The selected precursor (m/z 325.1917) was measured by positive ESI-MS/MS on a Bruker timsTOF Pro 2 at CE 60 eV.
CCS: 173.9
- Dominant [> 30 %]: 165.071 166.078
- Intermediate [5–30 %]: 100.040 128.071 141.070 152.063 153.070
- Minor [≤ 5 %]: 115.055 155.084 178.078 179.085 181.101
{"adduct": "[M+H]+", "neutral_mass": "324.1838", "precursor_ion": "C20H25N2O2+", "fragments": "166.078 C13H10+; 165.071 C13H9+; 100.040 C4H6NO2+", "formula": "C20H24N2O2", "rdbe": "10", "groups": "tertiary amine; carbamate; benzene ring; pyrrolidine", "smiles": "c1cccc2c(C3CCCN3CCCN3CCOC3=O)cccc12"}
